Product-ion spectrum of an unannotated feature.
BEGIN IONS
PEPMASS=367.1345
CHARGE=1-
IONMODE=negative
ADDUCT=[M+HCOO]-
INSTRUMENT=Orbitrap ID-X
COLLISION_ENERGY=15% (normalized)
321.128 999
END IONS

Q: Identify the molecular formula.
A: C16H22N2O3S
Q: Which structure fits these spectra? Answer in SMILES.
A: NS(=O)(=O)Cc1cccc(C(=O)NC2CC23CCCCC3)c1
